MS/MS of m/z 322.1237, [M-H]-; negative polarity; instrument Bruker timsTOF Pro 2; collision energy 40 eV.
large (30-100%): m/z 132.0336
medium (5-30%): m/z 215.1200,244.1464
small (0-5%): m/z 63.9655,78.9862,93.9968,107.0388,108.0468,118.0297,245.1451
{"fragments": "244.1464 C14H18N3O-; 215.1200 C13H15N2O-; 132.0336 C7H4N2O-; 93.9968 CH4NO2S-", "formula": "C15H21N3O3S", "smiles": "C(CNS(C)(=O)=O)C1CCCCN1c1nc2ccccc2o1"}
